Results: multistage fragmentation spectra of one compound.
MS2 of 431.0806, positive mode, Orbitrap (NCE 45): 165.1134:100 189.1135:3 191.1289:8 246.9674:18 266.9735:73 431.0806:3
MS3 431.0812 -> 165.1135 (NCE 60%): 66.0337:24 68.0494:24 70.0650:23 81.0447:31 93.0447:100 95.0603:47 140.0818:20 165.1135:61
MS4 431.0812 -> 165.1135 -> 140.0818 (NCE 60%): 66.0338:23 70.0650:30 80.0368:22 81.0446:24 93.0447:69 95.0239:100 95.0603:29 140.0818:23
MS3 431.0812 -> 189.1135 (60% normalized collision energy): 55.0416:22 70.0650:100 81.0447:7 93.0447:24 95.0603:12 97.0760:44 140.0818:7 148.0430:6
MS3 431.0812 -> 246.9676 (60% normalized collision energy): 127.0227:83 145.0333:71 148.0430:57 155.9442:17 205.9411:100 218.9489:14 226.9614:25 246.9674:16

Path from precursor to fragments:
C16H19BrF3N6+ -(C8H6BrF3N2)-> C8H13N4+
C16H19BrF3N6+ -(C6H6BrF3N2)-> C10H13N4+
C16H19BrF3N6+ -(C8H13FN4)-> C8H6BrF2N2+
Adduct: [M+H]+
Formula: C16H18BrF3N6
Smiles: CN(C)c1ccnc(N2CCN(c3ncc(Br)cc3C(F)(F)F)CC2)n1
